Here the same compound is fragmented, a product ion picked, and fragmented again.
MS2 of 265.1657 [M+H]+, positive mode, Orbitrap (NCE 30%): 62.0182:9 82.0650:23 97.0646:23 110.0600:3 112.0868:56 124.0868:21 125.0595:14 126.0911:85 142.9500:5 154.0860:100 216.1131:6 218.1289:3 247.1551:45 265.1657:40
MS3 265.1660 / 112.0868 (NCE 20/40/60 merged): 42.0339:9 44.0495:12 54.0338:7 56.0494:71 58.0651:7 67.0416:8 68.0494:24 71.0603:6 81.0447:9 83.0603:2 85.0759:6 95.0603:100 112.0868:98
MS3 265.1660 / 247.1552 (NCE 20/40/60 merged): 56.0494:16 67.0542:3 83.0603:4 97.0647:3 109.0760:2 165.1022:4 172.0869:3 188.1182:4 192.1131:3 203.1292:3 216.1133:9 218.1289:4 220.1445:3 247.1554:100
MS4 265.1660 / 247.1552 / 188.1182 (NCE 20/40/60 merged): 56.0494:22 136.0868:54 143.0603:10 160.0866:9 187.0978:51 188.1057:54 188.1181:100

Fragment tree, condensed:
C13H21N4O2+, minus C8H11NO2 gives C5H10N3+
C13H21N4O2+, minus H2O gives C13H19N4O+, minus C2H5NO gives C11H14N3+
Candidate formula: C13H20N4O2. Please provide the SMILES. Cc1c(NC(=O)C23CNCC2CCOC3)cnn1C.
